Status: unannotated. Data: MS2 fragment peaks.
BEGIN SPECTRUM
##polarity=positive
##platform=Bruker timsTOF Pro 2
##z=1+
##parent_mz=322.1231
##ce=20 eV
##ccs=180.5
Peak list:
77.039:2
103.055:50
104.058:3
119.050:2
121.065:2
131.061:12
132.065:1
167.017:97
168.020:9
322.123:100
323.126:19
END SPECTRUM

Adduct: [M+H]+
Neutral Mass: 321.1147
Precursor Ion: C15H20N3O3S+
Fragments: 167.017 C8H7O2S+, 103.055 C8H7+
Formula: C15H19N3O3S
Smiles: C=Cc1ccc(S(=O)(=O)Nc2nnc(CCC(C)C)o2)cc1
Name: 4-ethenyl-N-[5-(3-methylbutyl)-1,3,4-oxadiazol-2-yl]benzene-1-sulfonamide
